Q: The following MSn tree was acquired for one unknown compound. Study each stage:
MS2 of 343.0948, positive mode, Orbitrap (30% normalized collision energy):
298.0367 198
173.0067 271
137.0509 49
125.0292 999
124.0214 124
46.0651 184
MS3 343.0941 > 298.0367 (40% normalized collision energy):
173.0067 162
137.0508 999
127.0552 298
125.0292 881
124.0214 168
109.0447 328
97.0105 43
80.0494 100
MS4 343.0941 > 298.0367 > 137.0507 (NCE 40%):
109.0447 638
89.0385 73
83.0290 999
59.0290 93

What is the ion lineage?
C15H20FN2O2S2+ -(C2H7N)-> C13H13FNO2S2+
1. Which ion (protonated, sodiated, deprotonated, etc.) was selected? [M+H]+
2. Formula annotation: C15H19FN2O2S2
3. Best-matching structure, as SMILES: Cc1cc(S(=O)(=O)NCC(c2ccsc2)N(C)C)ccc1F
